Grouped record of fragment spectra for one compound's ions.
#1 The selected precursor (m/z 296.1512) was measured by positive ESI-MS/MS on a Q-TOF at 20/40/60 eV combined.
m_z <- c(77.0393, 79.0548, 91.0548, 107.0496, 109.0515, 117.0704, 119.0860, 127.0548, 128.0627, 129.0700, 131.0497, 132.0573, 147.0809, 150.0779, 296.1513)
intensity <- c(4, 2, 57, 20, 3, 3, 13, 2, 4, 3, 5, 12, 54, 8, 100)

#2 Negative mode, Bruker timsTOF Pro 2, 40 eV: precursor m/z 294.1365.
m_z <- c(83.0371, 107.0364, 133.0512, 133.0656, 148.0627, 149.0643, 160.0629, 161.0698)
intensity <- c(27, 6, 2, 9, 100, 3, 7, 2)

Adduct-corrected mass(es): 295.1439 from 296.1512 as [M+H]+, 295.1438 from 294.1365 as [M-H]-.
Formula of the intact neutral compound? C16H17N5O. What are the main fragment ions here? from the [M+H]+ precursor, 150.0779 C6H8N5+; 147.0809 C10H11O+; 119.0860 C9H11+; 107.0496 C7H7O+; 91.0548 C7H7+. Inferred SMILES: Cc1cc(NCC2CCOc3ccccc32)n2ncnc2n1.
